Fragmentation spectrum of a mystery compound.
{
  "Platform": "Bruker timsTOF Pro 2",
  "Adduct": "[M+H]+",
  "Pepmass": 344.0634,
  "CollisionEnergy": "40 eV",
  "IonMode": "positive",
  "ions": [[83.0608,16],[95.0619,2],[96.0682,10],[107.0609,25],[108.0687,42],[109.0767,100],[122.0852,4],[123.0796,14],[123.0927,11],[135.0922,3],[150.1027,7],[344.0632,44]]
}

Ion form [M+H]+; neutral M computed as 344.0634 - 1.0073 = 343.0561.
Mass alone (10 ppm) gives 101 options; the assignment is C14H15ClFN3O2S, error +1.1 ppm, RDBE 8.
What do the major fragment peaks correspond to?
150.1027 C8H12N3+, loss of C6H4ClFO2S
135.0922 C8H11N2+, loss of C6H5ClFNO2S
108.0687 C6H8N2+, loss of C8H8ClFNO2S
107.0609 C6H7N2+, loss of C8H9ClFNO2S
96.0682 C5H8N2+, loss of C9H8ClFNO2S
83.0608 C4H7N2+, loss of C10H9ClFNO2S
Portions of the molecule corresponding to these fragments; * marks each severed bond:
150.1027 *N1CCC(c2nccn2C)C1
135.0922 *CCC(C*)c1nccn1C
96.0682 *C(*)c1nccn1C
83.0608 *c1nccn1C
With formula C14H15ClFN3O2S, the structure that explains the spectrum is Cn1ccnc1C1CCN(S(=O)(=O)c2cc(Cl)ccc2F)C1.
Caveat: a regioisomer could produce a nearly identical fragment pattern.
